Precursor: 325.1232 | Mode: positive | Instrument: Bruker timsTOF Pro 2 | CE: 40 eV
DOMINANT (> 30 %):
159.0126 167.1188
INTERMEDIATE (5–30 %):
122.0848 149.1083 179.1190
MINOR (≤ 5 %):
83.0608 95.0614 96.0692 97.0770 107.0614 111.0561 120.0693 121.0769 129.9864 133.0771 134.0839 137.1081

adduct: [M+H]+
formula: C15H18ClFN4O
smiles: Cn1ccnc1C1OCCCC1CNc1ncc(Cl)cc1F
